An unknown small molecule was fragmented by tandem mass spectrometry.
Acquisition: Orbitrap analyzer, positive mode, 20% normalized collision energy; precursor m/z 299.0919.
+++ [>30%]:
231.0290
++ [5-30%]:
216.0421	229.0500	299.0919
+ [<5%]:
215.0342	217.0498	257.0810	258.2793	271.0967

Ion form [M+H-H2O]+; neutral M computed as 299.0919 + 17.0033 = 316.0952.
With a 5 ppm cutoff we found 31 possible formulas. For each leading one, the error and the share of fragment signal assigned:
C9H18ClFN4O5 +0.7 ppm, 92%
C8H18FN4O6P +1.2 ppm, 92%
C17H16O6 +1.6 ppm, 99%
C15H18F2O3S +2.3 ppm, 99%
Equal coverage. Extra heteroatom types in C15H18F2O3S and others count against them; C17H16O6 stands (+1.6 ppm, RDBE 10).
What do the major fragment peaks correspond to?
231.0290 C12H7O5+, loss of isoprene (C5H8)
229.0500 C13H9O4+, loss of C4H6O
216.0421 C12H8O4+, loss of C5H7O
215.0342 C12H7O4+, loss of C5H8O
Substructures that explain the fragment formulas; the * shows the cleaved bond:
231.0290 *Oc1c2ccoc2c(OC)c2oc(=O)ccc12
216.0421 *c1c2ccoc2c(OC)c2oc(=O)ccc12
215.0342 *c1c2ccoc2c(OC)c2oc(=O)ccc12
So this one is Apaensin, C17H16O6, with SMILES C=C(C)C(O)COc1c2ccoc2c(OC)c2oc(=O)ccc12.
NP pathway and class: Shikimates and Phenylpropanoids > Coumarins
